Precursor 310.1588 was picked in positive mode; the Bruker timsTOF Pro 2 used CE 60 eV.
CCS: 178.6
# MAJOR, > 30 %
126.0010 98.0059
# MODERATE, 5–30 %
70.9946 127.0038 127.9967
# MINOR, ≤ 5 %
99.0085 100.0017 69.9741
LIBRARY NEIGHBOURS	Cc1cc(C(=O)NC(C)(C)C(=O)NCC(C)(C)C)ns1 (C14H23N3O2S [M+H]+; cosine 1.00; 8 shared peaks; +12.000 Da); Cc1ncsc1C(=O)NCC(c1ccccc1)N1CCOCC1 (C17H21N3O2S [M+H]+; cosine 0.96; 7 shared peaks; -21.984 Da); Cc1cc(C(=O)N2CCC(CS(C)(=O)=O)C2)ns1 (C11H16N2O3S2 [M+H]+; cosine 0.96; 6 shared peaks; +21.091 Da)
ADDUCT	[M+H]+
FORMULA	C15H23N3O2S
FRAGMENTS	126.0010 C5H4NOS+; 98.0059 C4H4NS+
SMILES	Cc1cc(C(=O)NC(C)(C)C(=O)NCC2CCCC2)ns1
